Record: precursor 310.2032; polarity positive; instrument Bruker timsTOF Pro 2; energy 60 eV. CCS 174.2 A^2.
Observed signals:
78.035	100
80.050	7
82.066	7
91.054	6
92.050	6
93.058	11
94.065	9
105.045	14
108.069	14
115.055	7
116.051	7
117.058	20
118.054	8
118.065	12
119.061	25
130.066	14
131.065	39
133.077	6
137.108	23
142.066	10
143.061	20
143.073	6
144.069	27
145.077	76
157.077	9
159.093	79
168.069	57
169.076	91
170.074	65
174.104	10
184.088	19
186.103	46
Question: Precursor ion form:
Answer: [M+H]+
Question: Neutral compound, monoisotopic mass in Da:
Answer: 309.1953
Question: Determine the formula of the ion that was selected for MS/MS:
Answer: C18H24N5+
Question: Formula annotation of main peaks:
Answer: 186.103 C11H12N3+, 170.074 C10H8N3+, 169.076 C11H9N2+, 168.069 C11H8N2+, 159.093 C10H11N2+, 145.077 C9H9N2+, 144.069 C9H8N2+, 78.035 C5H4N+
Question: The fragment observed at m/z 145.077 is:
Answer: C9H9N2+
Question: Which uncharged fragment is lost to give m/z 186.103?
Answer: C7H12N2
Question: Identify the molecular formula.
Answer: C18H23N5
Question: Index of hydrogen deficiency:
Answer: 10
Question: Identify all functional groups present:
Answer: tertiary amine; nitrile; pyridine; piperidine; pyrazole
Question: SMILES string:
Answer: Cc1nn(-c2ccccn2)c(C)c1CN1CCCC(C)(C#N)C1
